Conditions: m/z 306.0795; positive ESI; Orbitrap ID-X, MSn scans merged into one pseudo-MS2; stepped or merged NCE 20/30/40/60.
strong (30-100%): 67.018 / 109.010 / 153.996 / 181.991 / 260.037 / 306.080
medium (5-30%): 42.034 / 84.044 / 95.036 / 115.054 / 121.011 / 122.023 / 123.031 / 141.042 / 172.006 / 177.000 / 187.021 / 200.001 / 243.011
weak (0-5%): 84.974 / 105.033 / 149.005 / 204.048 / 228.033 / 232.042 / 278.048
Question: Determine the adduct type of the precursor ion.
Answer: [M+H]+
Question: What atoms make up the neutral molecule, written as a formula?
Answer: C15H15NO4S
Question: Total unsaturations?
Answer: 9
Question: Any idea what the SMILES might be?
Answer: CCOC(=O)c1c(C)[nH]c(=O)c(Sc2ccccc2)c1O
